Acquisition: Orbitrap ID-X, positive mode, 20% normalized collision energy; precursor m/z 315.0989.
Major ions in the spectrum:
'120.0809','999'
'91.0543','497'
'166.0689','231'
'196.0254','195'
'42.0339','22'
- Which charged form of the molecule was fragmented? [M+H]+
- Computed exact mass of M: 314.0911
- Annotate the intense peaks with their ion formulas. 166.0689 C9H12NS+; 120.0809 C8H10N+; 91.0543 C7H7+
- What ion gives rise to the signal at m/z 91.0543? C7H7+
- Neutral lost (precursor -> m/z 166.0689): C8H7NS
- What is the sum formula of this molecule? C17H18N2S2
- Assigned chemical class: Benzenoids > Benzene and substituted derivatives > Benzylamines
- What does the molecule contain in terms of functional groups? tertiary amine, thioether, benzene ring
- Write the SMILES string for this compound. S=C1SCN(Cc2ccccc2)CN1Cc1ccccc1
- Record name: Sulbentine
